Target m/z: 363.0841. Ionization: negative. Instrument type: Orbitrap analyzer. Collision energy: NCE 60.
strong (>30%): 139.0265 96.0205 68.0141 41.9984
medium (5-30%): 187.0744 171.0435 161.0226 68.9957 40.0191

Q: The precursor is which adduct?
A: [M+Cl]-
Q: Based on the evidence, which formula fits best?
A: C14H15F3N4O2
Q: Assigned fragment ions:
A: 187.0744 C10H10F3-, 139.0265 C4H3N4O2-, 96.0205 C3H2N3O-, 68.9957 CF3-, 41.9984 CNO-
Q: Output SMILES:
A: c1(C(F)(F)F)cccc(C(C)(C)C(=O)NCc2n[nH]c(=O)[nH]2)c1
